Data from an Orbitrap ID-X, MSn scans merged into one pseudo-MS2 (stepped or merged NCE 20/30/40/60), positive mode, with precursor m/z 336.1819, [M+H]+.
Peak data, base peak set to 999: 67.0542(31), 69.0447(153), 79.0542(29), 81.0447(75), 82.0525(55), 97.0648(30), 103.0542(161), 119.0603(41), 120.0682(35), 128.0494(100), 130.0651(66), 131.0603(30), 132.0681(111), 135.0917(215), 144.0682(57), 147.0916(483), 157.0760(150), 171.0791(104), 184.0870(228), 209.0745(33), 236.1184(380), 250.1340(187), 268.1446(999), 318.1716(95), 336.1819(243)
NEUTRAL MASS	335.1746
FORMULA	C19H21N5O
RDBE	12
GROUPS	alcohol, benzene ring, piperidine, imidazole
SMILES	OC(c1ncc[nH]1)C1CCN(c2cnc(-c3ccccc3)cn2)CC1
